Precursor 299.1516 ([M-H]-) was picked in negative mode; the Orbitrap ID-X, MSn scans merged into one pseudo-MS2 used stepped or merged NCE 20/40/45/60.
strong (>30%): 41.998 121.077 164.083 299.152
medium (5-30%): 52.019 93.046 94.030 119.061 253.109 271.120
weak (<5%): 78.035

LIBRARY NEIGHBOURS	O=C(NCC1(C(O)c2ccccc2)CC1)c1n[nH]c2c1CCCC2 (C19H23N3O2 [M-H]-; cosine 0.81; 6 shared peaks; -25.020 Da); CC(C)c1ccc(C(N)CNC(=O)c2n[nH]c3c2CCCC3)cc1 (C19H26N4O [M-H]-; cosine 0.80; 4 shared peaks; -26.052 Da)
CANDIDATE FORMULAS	C16H20N4O2 (+0.8 ppm), C9H20N10S (-1.5 ppm), C12H25FO7 (+1.5 ppm), C11H23F3N4S (-2.3 ppm), C14H25N2O3P (-4.7 ppm); 12 CHNOPSFCl formulas within 5 ppm
FORMULA	C16H20N4O2
FRAGMENTS	271.120 C14H15N4O2-; 253.109 C14H13N4O-; 164.083 C8H10N3O-; 121.077 C7H9N2-; 119.061 C7H7N2-; 94.030 C5H4NO-; 93.046 C5H5N2-; 41.998 CNO-
SMILES	CCOc1ncccc1CNC(=O)c1n[nH]c2c1CCCC2
NAME	N-[(2-ETHOXYPYRIDIN-3-YL)METHYL]-4,5,6,7-TETRAHYDRO-1H-INDAZOLE-3-CARBOXAMIDE
